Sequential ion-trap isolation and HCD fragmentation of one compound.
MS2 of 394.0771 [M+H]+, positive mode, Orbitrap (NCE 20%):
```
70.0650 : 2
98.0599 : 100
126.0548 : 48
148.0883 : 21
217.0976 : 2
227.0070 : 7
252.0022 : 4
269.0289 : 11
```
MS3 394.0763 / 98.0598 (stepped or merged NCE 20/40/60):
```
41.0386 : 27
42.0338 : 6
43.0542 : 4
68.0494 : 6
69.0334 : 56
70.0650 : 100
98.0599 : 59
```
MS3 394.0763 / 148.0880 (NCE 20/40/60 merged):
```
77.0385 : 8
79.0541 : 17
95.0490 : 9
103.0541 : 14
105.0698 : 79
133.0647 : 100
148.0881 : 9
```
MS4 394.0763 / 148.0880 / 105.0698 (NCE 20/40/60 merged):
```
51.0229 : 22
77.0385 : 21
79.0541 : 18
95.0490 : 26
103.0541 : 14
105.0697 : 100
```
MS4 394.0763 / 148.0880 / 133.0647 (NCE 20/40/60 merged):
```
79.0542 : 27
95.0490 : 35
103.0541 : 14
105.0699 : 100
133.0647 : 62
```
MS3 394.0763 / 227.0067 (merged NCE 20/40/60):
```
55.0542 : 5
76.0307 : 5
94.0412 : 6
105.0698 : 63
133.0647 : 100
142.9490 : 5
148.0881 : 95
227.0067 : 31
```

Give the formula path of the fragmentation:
C17H21BrN3O3+, minus C12H13BrN2O2 gives C5H8NO+
C17H21BrN3O3+, minus C7H9BrN3O2 gives C10H12O+, minus C2H3O gives C8H9+
C17H21BrN3O3+, minus C7H9BrN3O2 gives C10H12O+, minus CH3 gives C9H9O+
C17H21BrN3O3+, minus C7H9N3O2 gives C10H12BrO+
{"formula": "C17H20BrN3O3", "smiles": "CC(C)C(Oc1ccc(Br)cc1)c1noc(CN2CCCC2=O)n1"}
